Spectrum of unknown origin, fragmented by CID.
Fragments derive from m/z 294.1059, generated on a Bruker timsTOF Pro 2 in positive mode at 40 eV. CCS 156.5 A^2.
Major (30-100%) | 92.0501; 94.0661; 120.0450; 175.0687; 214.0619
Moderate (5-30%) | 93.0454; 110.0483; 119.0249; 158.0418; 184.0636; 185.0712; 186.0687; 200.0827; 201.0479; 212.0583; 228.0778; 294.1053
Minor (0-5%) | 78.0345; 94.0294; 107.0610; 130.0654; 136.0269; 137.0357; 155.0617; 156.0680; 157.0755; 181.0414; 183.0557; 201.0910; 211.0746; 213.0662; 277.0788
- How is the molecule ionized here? [M+H]+
- Assign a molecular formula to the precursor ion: C14H14F2N3O2+
- Assign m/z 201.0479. C8H7F2N2O2+
- Proposed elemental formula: C14H13F2N3O2
- Unsaturation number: 9
- What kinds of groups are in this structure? amide, pyridine
- Predicted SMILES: Cc1ncccc1C(=O)Nc1cccc(OCC(F)F)n1
- Which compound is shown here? N-[6-(2,2-difluoroethoxy)pyridin-2-yl]-2-methylpyridine-3-carboxamide
